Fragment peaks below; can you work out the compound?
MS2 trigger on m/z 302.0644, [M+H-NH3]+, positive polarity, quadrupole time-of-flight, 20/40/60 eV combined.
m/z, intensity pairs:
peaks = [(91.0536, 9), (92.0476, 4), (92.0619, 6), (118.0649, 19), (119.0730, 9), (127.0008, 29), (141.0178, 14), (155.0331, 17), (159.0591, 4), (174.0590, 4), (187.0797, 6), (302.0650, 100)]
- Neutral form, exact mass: 318.0838
- Annotated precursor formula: C16H13FNO2S+
- MS2 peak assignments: 155.0331 C8H8FS+, 127.0008 C6H4FS+, 118.0649 C8H8N+
- Propose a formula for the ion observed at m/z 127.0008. C6H4FS+
- what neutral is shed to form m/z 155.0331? C8H5NO2
- Elemental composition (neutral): C16H15FN2O2S
- What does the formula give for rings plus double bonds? 10
- What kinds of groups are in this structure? amide, thioether, benzene ring, aryl fluoride
- SMILES: NC(=O)c1cccc(NC(=O)CCSc2ccc(F)cc2)c1
